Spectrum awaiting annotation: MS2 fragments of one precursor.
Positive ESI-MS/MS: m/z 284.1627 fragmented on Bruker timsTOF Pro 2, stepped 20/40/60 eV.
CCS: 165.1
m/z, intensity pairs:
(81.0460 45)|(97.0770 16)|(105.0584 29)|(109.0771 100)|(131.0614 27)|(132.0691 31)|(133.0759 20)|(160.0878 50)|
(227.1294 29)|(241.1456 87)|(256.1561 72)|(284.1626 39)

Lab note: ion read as [M+H]+, so M = 284.1627 - 1.0073 = 283.1554 Da.
Mass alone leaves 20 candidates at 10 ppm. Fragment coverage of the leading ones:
C11H18FN7O -0.9 ppm, 100%
C11H26NO5P +2.0 ppm, 73%
C14H17N7 +3.1 ppm, 100%
C13H22ClN5 -3.4 ppm, 79%
C13H21N3O4 +7.8 ppm, 85%
Fragment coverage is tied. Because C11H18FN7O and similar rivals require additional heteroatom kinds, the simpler C14H17N7 is chosen (+3.1 ppm; RDBE 10).
Fragment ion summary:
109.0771 C6H9N2+, loss of C8H9N5
105.0584 C7H7N+, loss of C7H11N6
97.0770 C5H9N2+, loss of C9H9N5
81.0460 C4H5N2+, loss of C10H13N5
Structural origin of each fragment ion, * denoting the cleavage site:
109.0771 *Cc1cnn(CC)c1
105.0584 *CNc1cccc(*)c1
97.0770 *c1cnn(CC)c1
Output: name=N-[(1-ethyl-1H-pyrazol-4-yl)methyl]-3-(1-methyl-1H-1,2,3,4-tetrazol-5-yl)aniline; formula=C14H17N7; smiles=CCn1cc(CNc2cccc(-c3nnnn3C)c2)cn1
